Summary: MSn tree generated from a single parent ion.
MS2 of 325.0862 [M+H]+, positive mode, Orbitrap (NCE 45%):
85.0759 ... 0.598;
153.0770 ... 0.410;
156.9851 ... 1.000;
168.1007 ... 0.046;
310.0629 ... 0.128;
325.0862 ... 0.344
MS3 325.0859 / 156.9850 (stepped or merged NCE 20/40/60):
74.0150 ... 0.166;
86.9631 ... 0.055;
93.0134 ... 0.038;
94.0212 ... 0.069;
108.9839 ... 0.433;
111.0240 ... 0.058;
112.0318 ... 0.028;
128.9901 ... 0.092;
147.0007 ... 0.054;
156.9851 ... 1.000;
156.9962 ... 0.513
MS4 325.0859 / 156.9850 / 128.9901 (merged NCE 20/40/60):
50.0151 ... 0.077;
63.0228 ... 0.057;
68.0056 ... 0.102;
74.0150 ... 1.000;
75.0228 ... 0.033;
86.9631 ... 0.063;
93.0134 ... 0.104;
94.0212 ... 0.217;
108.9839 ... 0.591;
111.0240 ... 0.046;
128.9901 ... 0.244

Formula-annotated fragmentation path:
C14H15ClFN4O2+, minus C7H12N4O gives C7H3ClFO+, minus CO gives C6H3ClF+
Which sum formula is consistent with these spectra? C14H14ClFN4O2. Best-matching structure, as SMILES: COc1ncc(NC(=O)c2ccc(F)cc2Cl)c(N(C)C)n1.
